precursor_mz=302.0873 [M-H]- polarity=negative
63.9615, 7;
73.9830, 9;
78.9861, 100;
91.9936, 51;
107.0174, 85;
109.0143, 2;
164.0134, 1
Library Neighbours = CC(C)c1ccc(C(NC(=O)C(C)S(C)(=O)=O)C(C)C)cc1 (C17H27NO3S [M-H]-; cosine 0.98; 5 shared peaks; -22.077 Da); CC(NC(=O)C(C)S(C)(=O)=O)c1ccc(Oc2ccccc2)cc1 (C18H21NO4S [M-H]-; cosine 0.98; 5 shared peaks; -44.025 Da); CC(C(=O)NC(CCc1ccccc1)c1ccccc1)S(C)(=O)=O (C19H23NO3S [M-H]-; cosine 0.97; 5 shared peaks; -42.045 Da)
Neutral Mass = 303.0941
Candidate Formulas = C13H18FNO4S (+1.7 ppm), C11H20F3NOS2 (+2.4 ppm), C8H22ClN5OS2 (-2.8 ppm), C8H21N3O5S2 (+7.6 ppm); 43 CHNOPSFCl formulas within 10 ppm
Formula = C13H18FNO4S
Precursor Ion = C13H17FNO4S-
Smiles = O=S(C)(=O)C(C)C(=O)NC(C)c1cc(F)ccc1OC
Instrument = Bruker timsTOF Pro 2
Collision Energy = 40 eV
Ccs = 166.6
